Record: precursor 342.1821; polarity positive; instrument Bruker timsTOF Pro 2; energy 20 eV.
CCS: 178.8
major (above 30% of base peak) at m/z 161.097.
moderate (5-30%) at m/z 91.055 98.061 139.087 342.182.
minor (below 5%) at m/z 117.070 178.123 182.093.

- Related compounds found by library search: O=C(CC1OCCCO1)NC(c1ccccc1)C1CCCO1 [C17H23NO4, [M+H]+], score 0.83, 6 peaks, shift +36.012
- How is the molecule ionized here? [M+H]+
- Formula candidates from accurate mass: C13H29Cl2N5O (-0.3 ppm), C19H23N3O3 (+2.6 ppm), C9H24FN9O2S (-2.8 ppm), C15H27F3NO2P (+4.9 ppm), C9H27N9OS2 (-9.3 ppm); 41 CHNOPSFCl formulas within 10 ppm
- Which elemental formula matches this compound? C19H23N3O3
- Anything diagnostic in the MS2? 91.055 = benzyl/tropylium
- Suggested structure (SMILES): Cc1noc(C2CC2)c1NC(=O)NC(c1ccccc1)C1CCCO1
